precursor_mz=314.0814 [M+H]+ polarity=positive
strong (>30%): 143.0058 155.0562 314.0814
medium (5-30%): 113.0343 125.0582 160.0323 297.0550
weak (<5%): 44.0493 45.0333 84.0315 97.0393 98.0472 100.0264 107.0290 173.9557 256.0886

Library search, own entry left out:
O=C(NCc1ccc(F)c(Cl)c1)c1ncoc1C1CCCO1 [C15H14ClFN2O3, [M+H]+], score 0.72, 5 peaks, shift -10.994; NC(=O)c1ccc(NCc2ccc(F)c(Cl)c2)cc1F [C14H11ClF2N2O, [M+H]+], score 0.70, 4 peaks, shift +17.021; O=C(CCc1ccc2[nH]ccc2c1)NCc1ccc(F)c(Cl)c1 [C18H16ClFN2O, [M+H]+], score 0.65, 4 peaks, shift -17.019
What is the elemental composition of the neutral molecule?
C12H13ClFN5O2
Neutral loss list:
H3N (ammonia) to 297.0550
Canonical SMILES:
Nc1nonc1C(=O)NCCNCc1c(F)cccc1Cl
MS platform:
Orbitrap ID-X
Which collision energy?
merged NCE 20/30/60
